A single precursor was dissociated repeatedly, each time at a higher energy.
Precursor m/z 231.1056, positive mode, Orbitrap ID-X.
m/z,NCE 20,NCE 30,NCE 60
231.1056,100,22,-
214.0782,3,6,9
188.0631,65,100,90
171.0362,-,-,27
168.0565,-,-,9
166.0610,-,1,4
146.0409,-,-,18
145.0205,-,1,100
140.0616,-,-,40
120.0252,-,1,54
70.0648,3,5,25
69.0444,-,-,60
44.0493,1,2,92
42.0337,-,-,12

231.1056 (C9H13F2N4O+) dominates at low energy and 145.0205 (C5H3F2N2O+) at high energy.
adduct: [M+H]+
formula: C9H12F2N4O
smiles: O=c1cc(C(F)F)[nH]c(N2CCNCC2)n1
